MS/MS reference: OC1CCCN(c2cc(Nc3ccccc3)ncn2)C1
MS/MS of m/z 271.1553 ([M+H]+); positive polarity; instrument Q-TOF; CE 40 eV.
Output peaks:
271.156 1.00 = C15H19N4O+ | 225.114 0.29 = C13H13N4+ | 253.145 0.24 = C15H17N4+ | 143.061 0.17 = C9H7N2+ | 199.098 0.10 = C11H11N4+ | 145.077 0.07 = C9H9N2+ | 84.081 0.06 = C5H10N+ | 172.087 0.03 = C10H10N3+
Collision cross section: 165.9
